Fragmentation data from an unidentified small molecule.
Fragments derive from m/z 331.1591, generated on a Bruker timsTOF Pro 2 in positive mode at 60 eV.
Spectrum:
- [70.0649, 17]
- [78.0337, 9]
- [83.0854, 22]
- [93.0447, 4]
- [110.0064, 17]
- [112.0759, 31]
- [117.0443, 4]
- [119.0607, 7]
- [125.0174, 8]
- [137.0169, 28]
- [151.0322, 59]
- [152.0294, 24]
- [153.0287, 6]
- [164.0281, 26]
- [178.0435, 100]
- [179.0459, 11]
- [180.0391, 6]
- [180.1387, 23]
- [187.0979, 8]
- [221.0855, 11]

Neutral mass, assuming [M+H]+: 331.1591 - 1.0073 = 330.1518 Da.
Accurate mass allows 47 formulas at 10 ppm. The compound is C17H22N4OS (+1.2 ppm, 9 rings plus double bonds).
The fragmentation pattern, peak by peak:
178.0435 C8H8N3S+, loss of C9H15NO
164.0281 C7H6N3S+, loss of C10H17NO
152.0294 C6H6N3S+, loss of C11H17NO
137.0169 C6H5N2S+, loss of C11H18N2O
112.0759 C6H10NO+, loss of C11H13N3S
Structural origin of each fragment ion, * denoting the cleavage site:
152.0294 *N(*)c1nc2cccnc2s1
137.0169 *c1nc2cccnc2s1
Answer: C17H22N4OS, O=C(CC1CCCC1)N1CCN(c2nc3cccnc3s2)CC1
